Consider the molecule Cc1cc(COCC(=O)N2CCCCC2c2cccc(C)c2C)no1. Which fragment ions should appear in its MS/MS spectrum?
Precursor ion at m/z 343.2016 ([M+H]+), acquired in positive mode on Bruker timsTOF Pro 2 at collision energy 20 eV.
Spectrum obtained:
+++ [over 30%]: 154.0504; 126.0555; 173.1330; 343.2019
++ [5 to 30%]: 96.0448; 171.0769
+ [up to 5%]: 119.0858; 325.1908
CCS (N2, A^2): 183.9
